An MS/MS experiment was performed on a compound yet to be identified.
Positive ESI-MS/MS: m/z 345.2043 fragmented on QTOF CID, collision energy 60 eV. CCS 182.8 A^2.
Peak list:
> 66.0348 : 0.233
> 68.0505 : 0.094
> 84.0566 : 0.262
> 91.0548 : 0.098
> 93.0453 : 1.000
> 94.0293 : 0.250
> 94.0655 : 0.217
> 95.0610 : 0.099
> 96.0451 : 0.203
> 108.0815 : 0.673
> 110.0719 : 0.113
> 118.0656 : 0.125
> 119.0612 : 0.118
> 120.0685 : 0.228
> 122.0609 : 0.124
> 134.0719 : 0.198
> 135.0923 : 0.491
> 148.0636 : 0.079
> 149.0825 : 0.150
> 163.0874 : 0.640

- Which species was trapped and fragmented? [M+H]+
- What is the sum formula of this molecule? C17H24N6O2
- Translate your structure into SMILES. C1(OC)CC(c2nc(C)n[nH]2)N(C(=O)c2cnc(C(C)C)nc2C)C1
